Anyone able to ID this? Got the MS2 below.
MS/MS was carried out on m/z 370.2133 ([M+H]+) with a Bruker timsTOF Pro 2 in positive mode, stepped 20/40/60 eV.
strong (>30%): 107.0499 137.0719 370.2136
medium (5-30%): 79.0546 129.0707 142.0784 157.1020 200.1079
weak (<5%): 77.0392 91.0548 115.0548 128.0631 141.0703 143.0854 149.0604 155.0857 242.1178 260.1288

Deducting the [M+H]+ adduct from the precursor gives 370.2133 - 1.0073 = 369.2060 Da.
My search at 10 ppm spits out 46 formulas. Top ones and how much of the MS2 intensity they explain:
C14H27N9OS +0.3 ppm, 100%
C21H27N3O3 +2.1 ppm, 100%
C15H28N7O2P +4.9 ppm, 100%
C14H24FN9O2 +6.3 ppm, 100%
Coverage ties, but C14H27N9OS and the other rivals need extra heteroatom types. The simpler C21H27N3O3 is right (+2.1 ppm; RDBE 10).
Fragment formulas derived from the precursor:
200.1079 C13H14NO+, loss of C8H14N2O2
157.1020 C12H13+, loss of C9H15N3O3
142.0784 C11H10+, loss of C10H18N3O3
137.0719 C7H9N2O+, loss of C14H19NO2
129.0707 C10H9+, loss of C11H19N3O3
107.0499 C7H7O+, loss of C14H21N3O2
79.0546 C6H7+, loss of C15H21N3O3
Pieces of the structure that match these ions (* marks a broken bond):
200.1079 *C(=O)N1CCC(C(*)c2ccccc2)CC1
137.0719 *C(=O)c1c(C)nn(C)c1C
79.0546 *c1ccccc1
Result: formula C21H27N3O3, SMILES Cc1nn(C)c(C)c1C(=O)N1CCC(C(CC(=O)O)c2ccccc2)CC1
